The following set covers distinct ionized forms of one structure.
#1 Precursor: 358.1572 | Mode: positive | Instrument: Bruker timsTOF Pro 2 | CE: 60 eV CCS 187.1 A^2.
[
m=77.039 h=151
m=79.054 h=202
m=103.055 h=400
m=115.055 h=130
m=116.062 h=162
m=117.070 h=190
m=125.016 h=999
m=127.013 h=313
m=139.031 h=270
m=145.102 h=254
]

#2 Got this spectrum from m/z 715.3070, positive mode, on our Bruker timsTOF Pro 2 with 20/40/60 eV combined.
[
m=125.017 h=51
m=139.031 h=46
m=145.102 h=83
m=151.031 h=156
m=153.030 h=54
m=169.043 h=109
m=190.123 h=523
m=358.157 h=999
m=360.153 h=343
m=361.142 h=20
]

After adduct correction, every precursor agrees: 357.1499 from 358.1572 as [M+H]+; 357.1499 from 715.3070 as [2M+H]+.
formula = C21H24ClNO2
fragments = from the [M+H]+ precursor, 145.102 C11H13+, 139.031 C8H8Cl+, 125.016 C7H6Cl+, 103.055 C8H7+, 79.054 C6H7+
name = N-[1-(4-chlorophenyl)-3-hydroxypropyl]pentacyclo[5.4.0.0^{2,6}.0^{3,10}.0^{5,9}]undecane-8-carboxamide
smiles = O=C(NC(CCO)c1ccc(Cl)cc1)C1C2C3CC4C5C3CC2C5C41
